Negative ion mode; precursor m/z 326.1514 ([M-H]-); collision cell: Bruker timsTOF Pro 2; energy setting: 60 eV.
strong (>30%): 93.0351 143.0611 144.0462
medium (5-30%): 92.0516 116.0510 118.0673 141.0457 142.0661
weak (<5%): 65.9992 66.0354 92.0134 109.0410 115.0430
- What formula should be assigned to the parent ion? C18H20N3O3-
- m/z 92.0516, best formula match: C6H6N-
- Going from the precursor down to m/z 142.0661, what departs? C8H12N2O3
- Which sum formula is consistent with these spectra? C18H21N3O3
- DBE: 10
- Can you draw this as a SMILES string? O=C(Nc1ccnc(Oc2ccccc2)c1)NC1CCC(O)CC1
